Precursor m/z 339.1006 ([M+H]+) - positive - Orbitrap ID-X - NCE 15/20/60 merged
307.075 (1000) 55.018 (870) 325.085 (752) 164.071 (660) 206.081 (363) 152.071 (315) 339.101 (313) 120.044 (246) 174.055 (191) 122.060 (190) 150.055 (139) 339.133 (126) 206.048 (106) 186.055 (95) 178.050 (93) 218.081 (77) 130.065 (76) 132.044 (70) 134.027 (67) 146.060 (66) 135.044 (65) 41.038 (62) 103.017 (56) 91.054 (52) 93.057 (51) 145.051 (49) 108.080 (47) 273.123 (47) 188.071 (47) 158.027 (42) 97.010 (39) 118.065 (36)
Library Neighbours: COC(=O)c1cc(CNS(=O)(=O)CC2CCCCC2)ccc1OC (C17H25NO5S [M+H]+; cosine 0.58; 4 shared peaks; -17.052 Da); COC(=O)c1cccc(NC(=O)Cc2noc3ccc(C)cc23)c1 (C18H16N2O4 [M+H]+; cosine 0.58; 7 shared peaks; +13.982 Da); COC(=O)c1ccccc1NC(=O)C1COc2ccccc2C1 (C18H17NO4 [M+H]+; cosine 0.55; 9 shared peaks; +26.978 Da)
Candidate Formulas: C12H22ClF3O3S (+0.9 ppm), C15H18N2O5S (-0.9 ppm), C11H12ClFN10 (+4.2 ppm), C12H19FN2O6S (-4.3 ppm); 48 CHNOPSFCl formulas within 5 ppm
Formula: C15H18N2O5S
Fragments: 325.085 C14H17N2O5S+, 307.075 C14H15N2O4S+, 55.018 C3H3O+
Smiles: COC(=O)c1ccc(NC(=O)C2CN(S(=O)(=O)C3CC3)C2)cc1
